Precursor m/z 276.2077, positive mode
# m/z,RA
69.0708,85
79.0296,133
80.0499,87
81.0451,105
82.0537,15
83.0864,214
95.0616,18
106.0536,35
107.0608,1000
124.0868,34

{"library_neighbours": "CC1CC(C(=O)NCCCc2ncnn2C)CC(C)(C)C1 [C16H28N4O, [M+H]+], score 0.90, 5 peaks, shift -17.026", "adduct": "[M+H]+", "formula": "C16H25N3O", "fragments": "107.0608 C6H7N2+; 83.0864 C6H11+; 81.0451 C4H5N2+; 80.0499 C5H6N+; 79.0296 C4H3N2+", "smiles": "C1C(C)CC(C(=O)NC(C)c2cnccn2)CC1(C)C", "instrument": "Bruker timsTOF Pro 2", "collision_energy": "60 eV", "ccs": "172.7"}
